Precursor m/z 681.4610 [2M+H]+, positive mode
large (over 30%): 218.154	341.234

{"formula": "C20H28N4O", "precursor_ion": "C40H57N8O2+", "groups": "alcohol; tertiary amine; benzene ring; piperidine", "smiles": "OCC1(Cc2ccccc2)CCN(Cc2nnc3n2CCCC3)CC1", "instrument": "Bruker timsTOF Pro 2", "collision_energy": "stepped 20/40/60 eV", "ccs": "267.1"}
